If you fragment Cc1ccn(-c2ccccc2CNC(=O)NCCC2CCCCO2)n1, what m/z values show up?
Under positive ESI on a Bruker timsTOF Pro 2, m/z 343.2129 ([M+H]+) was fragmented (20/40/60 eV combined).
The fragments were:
103.0548 (I=0.036)
118.0661 (I=0.032) C8H8N+
127.0549 (I=0.032)
129.0591 (I=0.022)
130.0661 (I=0.115)
130.1233 (I=0.258) C7H16NO+
143.0737 (I=0.023)
144.0815 (I=0.170)
154.0657 (I=0.095) C11H8N+
156.0691 (I=0.115) C10H8N2+
170.0847 (I=0.021) C11H10N2+
171.0926 (I=1.000) C11H11N2+
188.1186 (I=0.172) C11H14N3+
214.0983 (I=0.445) C12H12N3O+
343.2139 (I=0.138) C19H27N4O2+
CCS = 183.1
